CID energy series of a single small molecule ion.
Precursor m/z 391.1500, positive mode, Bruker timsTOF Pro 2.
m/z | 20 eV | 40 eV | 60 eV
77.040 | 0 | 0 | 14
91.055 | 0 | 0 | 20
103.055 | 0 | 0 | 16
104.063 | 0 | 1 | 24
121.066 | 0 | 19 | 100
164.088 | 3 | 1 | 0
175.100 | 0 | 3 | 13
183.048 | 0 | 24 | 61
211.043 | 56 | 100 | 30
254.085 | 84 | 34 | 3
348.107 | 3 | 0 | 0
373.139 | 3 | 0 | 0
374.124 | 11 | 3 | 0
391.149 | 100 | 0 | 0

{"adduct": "[M+H]+", "fragments": "374.124 C20H21FNO3S+; 254.085 C12H16NO3S+; 211.043 C10H11O3S+", "formula": "C20H23FN2O3S", "smiles": "Cc1cc(S(C)(=O)=O)cc(C(=O)N2CCNCC2c2cccc(F)c2)c1C"}
